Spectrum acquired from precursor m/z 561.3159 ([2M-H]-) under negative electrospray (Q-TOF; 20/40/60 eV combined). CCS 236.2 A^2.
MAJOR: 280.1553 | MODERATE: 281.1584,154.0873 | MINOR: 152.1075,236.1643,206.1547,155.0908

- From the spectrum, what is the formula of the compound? C15H23NO4
- Number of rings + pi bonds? 5
- What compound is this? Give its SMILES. O=C(O)C1CC12CCN(C(=O)CCC1CCCO1)CC2
